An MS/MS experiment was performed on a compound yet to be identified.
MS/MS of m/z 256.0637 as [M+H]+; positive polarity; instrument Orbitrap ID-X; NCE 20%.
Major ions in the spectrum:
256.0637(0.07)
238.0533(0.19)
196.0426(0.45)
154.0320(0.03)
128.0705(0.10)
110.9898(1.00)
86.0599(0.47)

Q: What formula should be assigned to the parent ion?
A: C11H14NO4S+
Q: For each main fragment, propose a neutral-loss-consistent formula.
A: 238.0533 C11H12NO3S+; 196.0426 C9H10NO2S+; 128.0705 C6H10NO2+; 110.9898 C5H3OS+; 86.0599 C4H8NO+
Q: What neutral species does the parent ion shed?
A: H2O (water) to 238.0533; C2H4O2 (acetic acid) to 196.0426
Q: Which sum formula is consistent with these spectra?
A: C11H13NO4S
Q: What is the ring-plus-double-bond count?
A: 6
Q: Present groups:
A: carboxylic acid; amide; morpholine; thiophene
Q: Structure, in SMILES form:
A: O=C(O)CC1COCCN1C(=O)c1cccs1
